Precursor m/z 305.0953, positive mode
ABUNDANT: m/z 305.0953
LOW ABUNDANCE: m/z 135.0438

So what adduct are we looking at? [M+H]+. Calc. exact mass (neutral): 304.0882. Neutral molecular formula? C15H16N2O3S. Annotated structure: O=C(Cc1sc(C)nc1C)NCc1ccc2c(c1)OCO2. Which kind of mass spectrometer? Orbitrap ID-X. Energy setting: NCE 20.
